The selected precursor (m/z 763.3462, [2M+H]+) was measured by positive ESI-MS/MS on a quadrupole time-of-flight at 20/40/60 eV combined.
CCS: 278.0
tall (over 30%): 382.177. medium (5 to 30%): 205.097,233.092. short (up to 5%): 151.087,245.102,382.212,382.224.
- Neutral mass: 381.1689
- Anyone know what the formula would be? C21H23N3O4
- Formula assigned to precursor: C42H47N6O8+
- rdbe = 12
- Does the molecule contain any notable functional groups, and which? amide; lactam; benzene ring; pyridine
- Which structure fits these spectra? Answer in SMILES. CCOc1ccc(N2CC(C(=O)Nc3cnc4c(c3)COCC4)CC2=O)cc1
- Compound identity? 1-(4-ethoxyphenyl)-5-oxo-N-{5H,7H,8H-pyrano[4,3-b]pyridin-3-yl}pyrrolidine-3-carboxamide
